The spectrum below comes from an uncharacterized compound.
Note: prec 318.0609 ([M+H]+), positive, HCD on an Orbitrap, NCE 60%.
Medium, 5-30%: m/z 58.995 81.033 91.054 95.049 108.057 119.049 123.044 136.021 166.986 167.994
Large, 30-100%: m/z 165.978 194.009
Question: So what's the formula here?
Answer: C16H15NO2S2
Question: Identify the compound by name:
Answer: 2-{[2-(4-methoxyphenoxy)ethyl]sulfanyl}-1,3-benzothiazole
Question: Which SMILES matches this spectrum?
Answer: COc1ccc(OCCSc2nc3ccccc3s2)cc1
